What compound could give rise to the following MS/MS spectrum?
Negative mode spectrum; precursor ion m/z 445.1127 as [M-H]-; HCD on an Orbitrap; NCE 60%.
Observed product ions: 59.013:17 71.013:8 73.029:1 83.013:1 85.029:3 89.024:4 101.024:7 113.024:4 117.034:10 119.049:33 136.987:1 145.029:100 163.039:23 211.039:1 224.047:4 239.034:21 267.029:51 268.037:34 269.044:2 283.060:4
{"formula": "C22H22O10", "smiles": "COc1c(OC2OC(CO)C(O)C(O)C2O)cc2oc(-c3ccccc3)cc(=O)c2c1O", "name": "Oroxylin 7-O-glucoside"}
